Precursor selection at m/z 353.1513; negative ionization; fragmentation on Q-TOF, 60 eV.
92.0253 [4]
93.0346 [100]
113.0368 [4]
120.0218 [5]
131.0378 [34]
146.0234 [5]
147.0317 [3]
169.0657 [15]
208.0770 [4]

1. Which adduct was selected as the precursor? [M-H]-
2. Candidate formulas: C13H28ClN4O3P (-0.5 ppm), C20H22N2O4 (+1.7 ppm), C15H31ClN2OS2 (+5.5 ppm), C16H28ClFO5 (-6.6 ppm), C13H27FN4O2S2 (+7.4 ppm); 67 CHNOPSFCl formulas within 10 ppm
3. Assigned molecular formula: C20H22N2O4
4. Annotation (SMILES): O=C(NCC(=O)N1CCCC(O)C1)c1ccc(Oc2ccccc2)cc1
